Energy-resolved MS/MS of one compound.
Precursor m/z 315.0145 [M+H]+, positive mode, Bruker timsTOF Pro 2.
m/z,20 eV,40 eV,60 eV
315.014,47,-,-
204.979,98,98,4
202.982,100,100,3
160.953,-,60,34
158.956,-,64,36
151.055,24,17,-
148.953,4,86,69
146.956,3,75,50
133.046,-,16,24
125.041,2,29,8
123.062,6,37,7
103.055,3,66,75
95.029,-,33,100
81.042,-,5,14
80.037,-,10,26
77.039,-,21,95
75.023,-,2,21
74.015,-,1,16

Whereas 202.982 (C6H8BrN2O+) is the most intense fragment under gentle conditions, 95.029 (C6H4F+) prevails under harsh ones.
formula: C12H12BrFN2O2
smiles: OC(COc1ccc(F)cc1)Cn1cc(Br)cn1
